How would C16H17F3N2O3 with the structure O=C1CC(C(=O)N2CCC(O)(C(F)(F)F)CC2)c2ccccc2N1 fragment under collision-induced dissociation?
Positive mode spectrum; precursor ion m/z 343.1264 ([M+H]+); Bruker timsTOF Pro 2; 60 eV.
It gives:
tall [>30%]: 128.051 [C6H7FNO+], 146.062
medium [5-30%]: 101.039 [C8H5+]
short [<5%]: 91.055, 118.066, 132.063 [C6H8F2N+], 152.070 [C8H10NO2+], 170.080 [C6H11F3NO+]
